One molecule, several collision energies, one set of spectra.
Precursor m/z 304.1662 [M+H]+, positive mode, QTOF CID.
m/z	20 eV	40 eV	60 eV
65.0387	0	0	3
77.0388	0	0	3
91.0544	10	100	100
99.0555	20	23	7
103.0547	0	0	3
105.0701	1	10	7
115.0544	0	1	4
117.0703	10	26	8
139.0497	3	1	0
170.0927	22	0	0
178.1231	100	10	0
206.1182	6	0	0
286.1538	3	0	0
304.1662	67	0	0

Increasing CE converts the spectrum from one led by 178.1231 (C11H16NO+) to one led by 91.0544 (C7H7+).
Q: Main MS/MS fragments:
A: 178.1231 C11H16NO+; 170.0927 C7H12N3O2+; 117.0703 C9H9+; 99.0555 C4H7N2O+; 91.0544 C7H7+
Q: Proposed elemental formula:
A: C16H21N3O3
Q: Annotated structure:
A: Cc1cc(NC(=O)CN(C)C(CO)Cc2ccccc2)no1
